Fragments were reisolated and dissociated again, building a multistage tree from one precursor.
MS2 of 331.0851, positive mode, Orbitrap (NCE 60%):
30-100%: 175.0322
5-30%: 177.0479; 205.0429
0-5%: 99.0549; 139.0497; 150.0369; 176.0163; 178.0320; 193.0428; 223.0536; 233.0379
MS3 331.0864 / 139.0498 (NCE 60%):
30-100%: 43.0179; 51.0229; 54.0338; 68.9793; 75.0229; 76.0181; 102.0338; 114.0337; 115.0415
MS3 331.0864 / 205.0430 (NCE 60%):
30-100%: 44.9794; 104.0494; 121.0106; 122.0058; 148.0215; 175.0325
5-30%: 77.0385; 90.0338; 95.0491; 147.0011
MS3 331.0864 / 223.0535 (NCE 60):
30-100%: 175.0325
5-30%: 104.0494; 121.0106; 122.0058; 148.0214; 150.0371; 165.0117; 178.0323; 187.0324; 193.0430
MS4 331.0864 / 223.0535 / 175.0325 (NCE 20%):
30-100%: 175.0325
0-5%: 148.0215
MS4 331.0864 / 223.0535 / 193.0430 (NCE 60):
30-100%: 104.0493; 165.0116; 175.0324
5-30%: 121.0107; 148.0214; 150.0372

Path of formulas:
C15H15N4O3S+, minus C9H8N2OS gives C6H7N2O2+
C15H15N4O3S+, minus C5H6N2O2 gives C10H9N2OS+
{"adduct": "[M+H]+", "formula": "C15H14N4O3S", "smiles": "Cc1cc(NC(=O)Cn2cnc3sc4c(c3c2=O)CCC4)no1"}
